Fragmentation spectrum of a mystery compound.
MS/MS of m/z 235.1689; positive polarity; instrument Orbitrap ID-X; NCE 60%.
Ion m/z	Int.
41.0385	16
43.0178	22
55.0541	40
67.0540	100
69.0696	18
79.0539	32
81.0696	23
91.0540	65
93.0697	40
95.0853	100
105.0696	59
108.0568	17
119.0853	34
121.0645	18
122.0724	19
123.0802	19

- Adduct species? [M+H]+
- Exact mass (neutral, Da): 234.1620
- Major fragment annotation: 95.0853 C7H11+, 91.0540 C7H7+, 67.0540 C5H7+
- m/z 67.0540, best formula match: C5H7+
- Candidate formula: C15H22O2
- Total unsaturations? 5
- Which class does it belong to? Sesquiterpenoids
- Groups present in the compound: ketone; alcohol
- Enter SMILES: CC(C)=C1CC2(C)C(=CC1=O)CCC(O)C2C
- So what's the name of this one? Isopetasol
